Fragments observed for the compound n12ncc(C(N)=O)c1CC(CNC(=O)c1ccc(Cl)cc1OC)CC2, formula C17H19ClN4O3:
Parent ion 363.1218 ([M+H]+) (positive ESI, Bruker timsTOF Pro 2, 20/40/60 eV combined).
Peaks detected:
High (>30%): [346.096 [C17H17ClN3O3+],161.071 [C9H9N2O+],169.005 [C8H6ClO2+]]
Mid (5-30%): [328.085 [C17H15ClN3O2+],313.061 [C16H12ClN3O2+]]
CCS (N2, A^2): 181.5
